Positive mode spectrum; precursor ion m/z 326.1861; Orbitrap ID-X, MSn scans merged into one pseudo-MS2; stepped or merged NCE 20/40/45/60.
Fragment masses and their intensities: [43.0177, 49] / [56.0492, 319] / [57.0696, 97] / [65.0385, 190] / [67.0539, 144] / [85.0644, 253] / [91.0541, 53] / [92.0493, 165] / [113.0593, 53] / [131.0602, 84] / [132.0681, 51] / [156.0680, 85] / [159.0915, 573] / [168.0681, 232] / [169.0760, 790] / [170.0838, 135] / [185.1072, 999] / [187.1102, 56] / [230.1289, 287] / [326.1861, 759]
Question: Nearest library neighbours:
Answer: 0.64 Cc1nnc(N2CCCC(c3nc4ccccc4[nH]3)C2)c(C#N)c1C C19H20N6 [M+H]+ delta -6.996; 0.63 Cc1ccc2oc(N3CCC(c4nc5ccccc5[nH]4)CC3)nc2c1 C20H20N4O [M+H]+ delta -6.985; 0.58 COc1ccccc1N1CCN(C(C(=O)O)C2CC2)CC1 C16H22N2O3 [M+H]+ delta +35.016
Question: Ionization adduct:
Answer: [M+H]+
Question: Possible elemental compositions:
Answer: C19H23N3O2 (-0.6 ppm), C10H25FN7O2P (-1.0 ppm), C16H27ClF3N (+1.3 ppm), C14H26F3N3S (-3.5 ppm); 13 CHNOPSFCl formulas within 5 ppm
Question: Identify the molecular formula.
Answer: C19H23N3O2
Question: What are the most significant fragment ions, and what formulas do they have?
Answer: 230.1289 C13H16N3O+, 185.1072 C12H13N2+, 169.0760 C11H9N2+, 159.0915 C10H11N2+, 56.0492 C3H6N+
Question: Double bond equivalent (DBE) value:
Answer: 10
Question: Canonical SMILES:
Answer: C1(n2c(C3CC3)nc3ccccc32)CN(C(=O)C2CCOCC2)C1
